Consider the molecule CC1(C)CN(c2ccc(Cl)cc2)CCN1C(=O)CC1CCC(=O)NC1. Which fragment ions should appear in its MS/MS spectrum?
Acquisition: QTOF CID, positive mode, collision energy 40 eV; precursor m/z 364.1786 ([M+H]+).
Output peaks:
96.045 | 52% C5H6NO+;
122.060 | 15% C7H8NO+;
140.071 | 33% C7H10NO2+;
166.087 | 56% C9H12NO2+;
182.074 | 51% C10H13ClN+;
183.114 | 100% C9H15N2O2+;
208.090 | 44% C12H15ClN+;
225.116 | 38% C12H18ClN2+
Ion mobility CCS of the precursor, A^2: 181.4
